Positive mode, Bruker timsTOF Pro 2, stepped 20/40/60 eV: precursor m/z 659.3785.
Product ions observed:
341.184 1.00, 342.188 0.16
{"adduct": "[2M+Na]+", "formula": "C18H26N2O3", "fragments": "341.184 C18H26N2NaO3+"}
